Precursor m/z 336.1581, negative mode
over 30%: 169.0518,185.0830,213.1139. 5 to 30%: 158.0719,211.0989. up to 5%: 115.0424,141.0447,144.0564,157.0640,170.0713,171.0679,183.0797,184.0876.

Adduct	[M-H]-
Candidate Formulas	C17H19N7O (+0.8 ppm), C19H28ClNS (+6.8 ppm), C14H29ClN3O2P (-9.5 ppm), C16H26ClF2NO2 (+10.0 ppm); 38 CHNOPSFCl formulas within 10 ppm
Formula	C17H19N7O
Groups	urea, benzene ring, pyrrolidine, pyrazole
Smiles	Cn1ccc(NC(=O)N2CCCC2c2nc(-c3ccccc3)n[nH]2)n1
Instrument	Bruker timsTOF Pro 2
Collision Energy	60 eV
Ccs	185.5
